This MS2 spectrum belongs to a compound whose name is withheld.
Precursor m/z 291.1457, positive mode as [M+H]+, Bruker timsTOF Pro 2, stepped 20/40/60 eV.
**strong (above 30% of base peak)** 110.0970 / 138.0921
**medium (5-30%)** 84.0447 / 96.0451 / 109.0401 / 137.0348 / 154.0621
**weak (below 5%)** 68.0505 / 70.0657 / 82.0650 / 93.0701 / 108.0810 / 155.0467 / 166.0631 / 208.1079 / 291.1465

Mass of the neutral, [M+H]+ basis: 291.1457 - 1.0073 = 290.1384 Da
The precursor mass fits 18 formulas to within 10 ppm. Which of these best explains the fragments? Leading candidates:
C14H18N4O3 +1.8 ppm, 97%
C11H19FN4O4 -2.1 ppm, 92%
C9H19ClN8O +4.8 ppm, 97%
C8H19N8O2P +5.4 ppm, 97%
Candidate C14H18N4O3 preferred (+1.8 ppm, RDBE 8); candidates such as C9H19ClN8O achieve the same coverage only with more heteroatom kinds.
Observed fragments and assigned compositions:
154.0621 C6H8N3O2+, loss of C8H11NO
138.0921 C8H12NO+, loss of C6H7N3O2
110.0970 C7H12N+, loss of C7H7N3O3
109.0401 C5H5N2O+, loss of C9H14N2O2
96.0451 C5H6NO+, loss of C9H13N3O2
The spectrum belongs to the C14H18N4O3 compound COc1cnc(C(=O)NC2CC(=O)N(C3CC3C)C2)nc1.
